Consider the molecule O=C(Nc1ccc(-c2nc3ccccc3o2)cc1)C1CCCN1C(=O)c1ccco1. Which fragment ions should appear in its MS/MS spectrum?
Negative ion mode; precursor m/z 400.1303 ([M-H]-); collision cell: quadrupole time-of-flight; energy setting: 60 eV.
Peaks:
m/z, Abund
110.0248, 0.024
117.0463, 0.147
118.0300, 0.370
138.0558, 0.030
209.0720, 1.000
